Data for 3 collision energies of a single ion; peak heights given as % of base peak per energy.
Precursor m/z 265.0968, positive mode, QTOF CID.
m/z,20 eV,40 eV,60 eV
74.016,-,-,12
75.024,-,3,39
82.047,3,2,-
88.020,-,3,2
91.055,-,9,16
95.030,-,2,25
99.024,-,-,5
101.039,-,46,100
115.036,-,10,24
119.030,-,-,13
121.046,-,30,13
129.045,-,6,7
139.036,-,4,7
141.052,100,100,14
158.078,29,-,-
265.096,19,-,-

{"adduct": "[M+H]+", "fragments": "75.024 C3H4FO+; 74.016 C3H3FO+", "formula": "C11H12F4N2O", "smiles": "O=C(NCCc1ccc(F)c(F)c1)NCC(F)F"}
